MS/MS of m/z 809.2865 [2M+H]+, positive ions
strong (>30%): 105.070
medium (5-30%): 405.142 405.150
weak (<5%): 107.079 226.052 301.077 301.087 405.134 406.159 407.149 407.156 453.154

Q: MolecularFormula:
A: C20H24N2O5S
Q: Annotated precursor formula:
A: C40H49N4O10S2+
Q: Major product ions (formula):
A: 226.052 C10H12NO3S+; 105.070 C8H9+
Q: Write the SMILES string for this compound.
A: CCS(=O)(=O)NCc1ccc(C(=O)N(CC(=O)O)Cc2ccc(C)cc2)cc1
Q: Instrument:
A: Bruker timsTOF Pro 2
Q: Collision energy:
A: 40 eV
Q: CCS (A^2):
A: 286.7
